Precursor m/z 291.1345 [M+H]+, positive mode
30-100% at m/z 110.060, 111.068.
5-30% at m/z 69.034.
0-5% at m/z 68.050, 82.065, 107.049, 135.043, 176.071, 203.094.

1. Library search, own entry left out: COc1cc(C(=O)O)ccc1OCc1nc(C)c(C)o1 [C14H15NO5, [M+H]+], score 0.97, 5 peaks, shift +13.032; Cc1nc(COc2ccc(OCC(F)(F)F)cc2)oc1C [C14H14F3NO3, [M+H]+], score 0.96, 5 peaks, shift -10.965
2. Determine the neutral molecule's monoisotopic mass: 290.1267
3. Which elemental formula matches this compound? C15H18N2O4
4. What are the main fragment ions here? 111.068 C6H9NO+; 110.060 C6H8NO+; 68.050 C4H6N+
5. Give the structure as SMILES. Cc1nc(COc2ccc(OC(C)C(N)=O)cc2)oc1C
6. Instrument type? Bruker timsTOF Pro 2
7. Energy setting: 40 eV
8. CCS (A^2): 162.0
